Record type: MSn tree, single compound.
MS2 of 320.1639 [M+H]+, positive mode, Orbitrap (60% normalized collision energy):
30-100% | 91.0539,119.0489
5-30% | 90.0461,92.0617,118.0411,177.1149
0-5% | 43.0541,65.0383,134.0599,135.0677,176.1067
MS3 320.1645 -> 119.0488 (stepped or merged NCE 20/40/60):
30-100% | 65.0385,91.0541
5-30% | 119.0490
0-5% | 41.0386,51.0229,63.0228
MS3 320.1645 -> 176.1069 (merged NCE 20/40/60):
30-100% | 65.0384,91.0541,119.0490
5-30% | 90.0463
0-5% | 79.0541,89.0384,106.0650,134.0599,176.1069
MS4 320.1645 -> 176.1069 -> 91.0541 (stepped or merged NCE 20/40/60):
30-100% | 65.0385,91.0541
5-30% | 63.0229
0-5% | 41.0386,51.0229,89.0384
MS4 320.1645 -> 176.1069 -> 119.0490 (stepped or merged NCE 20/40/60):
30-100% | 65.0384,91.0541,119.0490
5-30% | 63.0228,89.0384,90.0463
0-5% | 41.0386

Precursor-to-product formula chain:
C21H22NO2+ -(C13H15NO)-> C8H7O+
C21H22NO2+ -(C10H8O)-> C11H14NO+ -(C4H7NO)-> C7H7+
C21H22NO2+ -(C10H8O)-> C11H14NO+ -(C3H7N)-> C8H7O+
FORMULA	C21H21NO2
SMILES	CCCNC(=O)c1cccc(COc2ccc3ccccc3c2)c1
NAME	3-[(2-naphthyloxy)methyl]-N-propylbenzamide
